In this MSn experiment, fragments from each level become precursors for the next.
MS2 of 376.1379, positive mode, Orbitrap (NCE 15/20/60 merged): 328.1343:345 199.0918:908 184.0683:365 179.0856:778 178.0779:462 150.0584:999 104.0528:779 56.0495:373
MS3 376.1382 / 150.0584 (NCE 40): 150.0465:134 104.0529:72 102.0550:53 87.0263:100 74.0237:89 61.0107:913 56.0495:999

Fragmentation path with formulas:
C20H23FNO3S+, minus C15H11FO gives C5H12NO2S+
adduct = [M+H]+
formula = C20H22FNO3S
name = Flurbiprofen L-methionine
smiles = CSCCC(NC(=O)C(C)c1ccc(-c2ccccc2)c(F)c1)C(=O)O
